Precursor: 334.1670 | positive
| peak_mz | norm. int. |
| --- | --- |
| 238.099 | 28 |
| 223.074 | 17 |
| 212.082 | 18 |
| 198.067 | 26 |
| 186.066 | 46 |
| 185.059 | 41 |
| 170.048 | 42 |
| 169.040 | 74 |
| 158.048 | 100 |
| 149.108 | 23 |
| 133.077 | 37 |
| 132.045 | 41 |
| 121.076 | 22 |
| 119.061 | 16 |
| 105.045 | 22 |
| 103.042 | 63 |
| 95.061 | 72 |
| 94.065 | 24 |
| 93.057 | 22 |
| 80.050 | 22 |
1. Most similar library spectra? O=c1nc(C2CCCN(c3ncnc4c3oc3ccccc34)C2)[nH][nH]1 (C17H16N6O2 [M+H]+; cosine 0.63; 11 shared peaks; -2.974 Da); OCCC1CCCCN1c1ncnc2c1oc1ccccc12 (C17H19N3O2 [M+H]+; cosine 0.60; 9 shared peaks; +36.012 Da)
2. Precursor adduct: [M+H]+
3. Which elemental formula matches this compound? C19H19N5O
4. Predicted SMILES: Cn1nccc1C1CCCCN1c1ncnc2c1oc1ccccc12
5. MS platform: Bruker timsTOF Pro 2
6. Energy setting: 60 eV
7. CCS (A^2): 179.3
